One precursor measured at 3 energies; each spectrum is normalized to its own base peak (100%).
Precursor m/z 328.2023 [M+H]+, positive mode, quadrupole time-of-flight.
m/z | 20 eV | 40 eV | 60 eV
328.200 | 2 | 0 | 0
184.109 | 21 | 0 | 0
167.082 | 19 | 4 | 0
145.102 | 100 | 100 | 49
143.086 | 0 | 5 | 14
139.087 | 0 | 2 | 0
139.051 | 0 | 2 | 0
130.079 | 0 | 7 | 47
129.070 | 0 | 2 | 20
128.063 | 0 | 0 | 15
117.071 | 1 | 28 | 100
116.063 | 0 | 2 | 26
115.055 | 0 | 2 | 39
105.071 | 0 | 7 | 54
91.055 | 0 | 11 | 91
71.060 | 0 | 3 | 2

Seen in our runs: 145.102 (C11H13+) tops the low-energy scan, 117.071 (C9H9+) tops the high-energy scan.
Peak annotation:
184.109 C8H14N3O2+; 167.082 C8H11N2O2+; 145.102 C11H13+; 143.086 C11H11+; 130.079 C10H10+; 129.070 C10H9+; 128.063 C10H8+; 117.071 C9H9+
Proposed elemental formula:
C19H25N3O2
Which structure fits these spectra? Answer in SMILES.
CCc1noc(CCCC(=O)NC2CCCCc3ccccc32)n1
